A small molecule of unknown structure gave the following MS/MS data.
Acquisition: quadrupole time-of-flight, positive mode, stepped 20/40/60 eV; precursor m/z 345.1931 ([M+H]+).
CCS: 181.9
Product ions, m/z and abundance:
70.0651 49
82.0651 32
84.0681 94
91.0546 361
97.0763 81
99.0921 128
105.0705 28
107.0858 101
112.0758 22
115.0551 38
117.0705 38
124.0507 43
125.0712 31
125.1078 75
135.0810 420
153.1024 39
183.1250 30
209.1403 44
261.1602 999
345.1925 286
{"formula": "C18H24N4O3", "smiles": "Cc1cccc(OC(C)C(=O)N2CCN(Cc3noc(C)n3)CC2)c1", "name": "1-{4-[(5-methyl-1,2,4-oxadiazol-3-yl)methyl]piperazin-1-yl}-2-(3-methylphenoxy)propan-1-one"}
